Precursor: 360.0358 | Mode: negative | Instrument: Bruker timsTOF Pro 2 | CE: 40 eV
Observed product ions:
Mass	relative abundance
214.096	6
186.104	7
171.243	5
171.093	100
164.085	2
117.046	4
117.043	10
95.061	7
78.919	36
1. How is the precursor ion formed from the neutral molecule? [M-H]-
2. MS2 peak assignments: 186.104 C11H12N3-; 171.093 C11H11N2-; 117.046 C7H5N2-; 78.919 Br-
3. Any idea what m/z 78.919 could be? Br-
4. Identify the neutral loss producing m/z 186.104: C5H3BrO2
5. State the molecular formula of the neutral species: C16H16BrN3O2
6. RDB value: 10
7. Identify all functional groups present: amide, benzene ring, furan, imidazole, aryl bromide
8. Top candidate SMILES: CC(C)C(NC(=O)c1ccc(Br)o1)c1nc2ccccc2[nH]1
